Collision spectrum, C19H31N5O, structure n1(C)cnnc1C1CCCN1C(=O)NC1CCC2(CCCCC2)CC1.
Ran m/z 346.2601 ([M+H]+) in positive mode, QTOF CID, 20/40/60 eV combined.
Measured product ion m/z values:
strong (>30%): 84.057 153.114 346.261
medium (5-30%): 70.066
